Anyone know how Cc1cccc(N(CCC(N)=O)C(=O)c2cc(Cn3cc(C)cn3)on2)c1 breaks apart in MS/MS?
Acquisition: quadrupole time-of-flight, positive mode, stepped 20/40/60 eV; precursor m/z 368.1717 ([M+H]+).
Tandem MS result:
medium [5-30%]: 144.081 [C10H10N+], 160.040, 176.082, 188.075
strong [above 30% of base peak]: 91.054 [C7H7+], 95.061 [C5H7N2+], 120.081 [C8H10N+], 164.083 [C8H10N3O+], 187.087 [C11H11N2O+], 297.135 [C16H17N4O2+], 309.135 [C17H17N4O2+], 351.146 [C19H19N4O3+]
CCS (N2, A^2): 191.4
